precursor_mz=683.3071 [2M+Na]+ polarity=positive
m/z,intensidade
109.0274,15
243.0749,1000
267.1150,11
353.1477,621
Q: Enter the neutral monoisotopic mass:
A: 330.1580
Q: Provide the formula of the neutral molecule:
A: C18H22N2O4
Q: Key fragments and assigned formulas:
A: 353.1477 C18H22N2NaO4+, 243.0749 C11H12N2NaO3+
Q: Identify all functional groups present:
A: ester; amide; methoxy; benzene ring
Q: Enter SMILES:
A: COC(=O)CCN(C(=O)CC1CCCC1)c1nc2ccccc2o1
Q: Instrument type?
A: Bruker timsTOF Pro 2
Q: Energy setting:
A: 60 eV
Q: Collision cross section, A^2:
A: 270.4
